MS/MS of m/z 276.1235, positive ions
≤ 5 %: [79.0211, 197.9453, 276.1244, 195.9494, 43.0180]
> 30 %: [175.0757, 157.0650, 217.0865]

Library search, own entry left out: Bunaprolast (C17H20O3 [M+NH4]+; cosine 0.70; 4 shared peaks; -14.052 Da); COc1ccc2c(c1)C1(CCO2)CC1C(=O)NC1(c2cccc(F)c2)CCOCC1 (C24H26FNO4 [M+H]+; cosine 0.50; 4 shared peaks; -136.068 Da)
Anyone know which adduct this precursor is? [M+NH4]+
Provide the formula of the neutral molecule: C15H14O4
Fragment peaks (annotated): 217.0865 C13H13O3+, 175.0757 C11H11O2+, 157.0650 C11H9O+
Compound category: Benzenoids > Naphthalenes
Structure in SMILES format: CC(=O)Oc1cc(C)c(OC(C)=O)c2ccccc12
Proposed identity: Acetomenaphthone
Instrument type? Orbitrap ID-X
Collision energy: NCE 20%
